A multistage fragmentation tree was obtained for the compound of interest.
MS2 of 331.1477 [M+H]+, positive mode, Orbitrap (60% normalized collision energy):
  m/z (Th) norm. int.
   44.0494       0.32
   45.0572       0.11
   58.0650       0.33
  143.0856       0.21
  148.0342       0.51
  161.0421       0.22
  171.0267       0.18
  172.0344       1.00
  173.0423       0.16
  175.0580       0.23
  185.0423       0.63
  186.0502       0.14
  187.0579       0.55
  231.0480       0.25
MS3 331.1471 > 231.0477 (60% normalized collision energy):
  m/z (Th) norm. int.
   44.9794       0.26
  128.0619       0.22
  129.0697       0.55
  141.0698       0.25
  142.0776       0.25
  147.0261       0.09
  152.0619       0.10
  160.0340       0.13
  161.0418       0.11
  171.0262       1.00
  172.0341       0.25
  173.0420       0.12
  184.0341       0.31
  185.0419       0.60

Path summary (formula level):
C18H23N2O2S+ -(C5H12N2)-> C13H11O2S+
Molecular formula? C18H22N2O2S. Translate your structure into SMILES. CCOC(=O)C(C#N)(CCN(C)C)c1csc2ccc(C)cc12.
